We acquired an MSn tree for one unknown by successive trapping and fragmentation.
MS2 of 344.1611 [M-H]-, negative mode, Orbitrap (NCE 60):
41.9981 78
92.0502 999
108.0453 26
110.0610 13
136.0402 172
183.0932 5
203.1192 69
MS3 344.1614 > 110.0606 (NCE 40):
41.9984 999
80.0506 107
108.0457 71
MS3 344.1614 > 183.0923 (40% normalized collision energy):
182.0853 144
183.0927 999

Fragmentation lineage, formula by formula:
C18H22N3O4- -(C12H14N2O3)-> C6H8NO-
C18H22N3O4- -(C6H11NO4)-> C12H11N2-
formula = C18H23N3O4
smiles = O=C(O)c1ccc(NC(=O)C2CCN(C(=O)N3CCCC3)CC2)cc1
